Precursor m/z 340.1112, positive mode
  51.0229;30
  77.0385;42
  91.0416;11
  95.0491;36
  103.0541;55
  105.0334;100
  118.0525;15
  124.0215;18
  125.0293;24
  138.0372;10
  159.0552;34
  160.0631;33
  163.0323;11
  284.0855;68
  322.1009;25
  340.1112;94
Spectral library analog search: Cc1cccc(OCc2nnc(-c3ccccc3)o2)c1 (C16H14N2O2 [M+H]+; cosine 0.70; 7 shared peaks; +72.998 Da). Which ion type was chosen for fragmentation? [M+H]+. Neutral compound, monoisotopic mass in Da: 339.1041. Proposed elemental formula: C18H17N3O2S. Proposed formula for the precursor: C18H18N3O2S+. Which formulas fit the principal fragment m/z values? 284.0855 C15H14N3OS+; 160.0631 C9H8N2O+; 159.0552 C9H7N2O+; 105.0334 C7H5O+; 77.0385 C6H5+. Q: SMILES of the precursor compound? CCC(=O)Nc1ccc(SCc2nnc(-c3ccccc3)o2)cc1. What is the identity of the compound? N-(4-{[(5-PHENYL-1,3,4-OXADIAZOL-2-YL)METHYL]SULFANYL}PHENYL)PROPANAMIDE. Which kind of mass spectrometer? Orbitrap ID-X, MSn scans merged into one pseudo-MS2. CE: stepped or merged NCE 20/30/40/60.
